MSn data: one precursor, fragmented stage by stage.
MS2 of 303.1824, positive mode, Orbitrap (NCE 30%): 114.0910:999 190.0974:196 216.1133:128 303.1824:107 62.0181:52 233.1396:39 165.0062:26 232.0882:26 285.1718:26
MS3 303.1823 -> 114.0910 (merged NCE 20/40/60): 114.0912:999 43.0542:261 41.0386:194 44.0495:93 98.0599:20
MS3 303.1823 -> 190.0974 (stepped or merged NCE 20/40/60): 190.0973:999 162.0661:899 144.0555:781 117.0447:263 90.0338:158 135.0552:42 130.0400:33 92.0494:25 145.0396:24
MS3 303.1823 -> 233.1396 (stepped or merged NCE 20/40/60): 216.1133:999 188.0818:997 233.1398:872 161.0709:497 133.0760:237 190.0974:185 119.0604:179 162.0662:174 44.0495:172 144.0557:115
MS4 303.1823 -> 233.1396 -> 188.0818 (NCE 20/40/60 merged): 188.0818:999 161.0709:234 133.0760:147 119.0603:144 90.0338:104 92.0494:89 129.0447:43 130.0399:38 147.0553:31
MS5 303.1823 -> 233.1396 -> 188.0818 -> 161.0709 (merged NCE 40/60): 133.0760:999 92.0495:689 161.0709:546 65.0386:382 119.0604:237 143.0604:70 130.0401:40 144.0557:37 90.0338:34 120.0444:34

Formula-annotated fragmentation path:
C16H23N4O2+ -(C10H11N3O)-> C6H12NO+
C16H23N4O2+ -(C6H11NO)-> C10H12N3O+
C16H23N4O2+ -(C4H6O)-> C12H17N4O+ -(C2H7N)-> C10H10N3O+ -(CHN)-> C9H9N2O+
Adduct:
[M+H]+
Elemental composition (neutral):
C16H22N4O2
Deduced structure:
CCn1c(=O)c(NCCNC(=O)C(C)C)nc2ccccc21
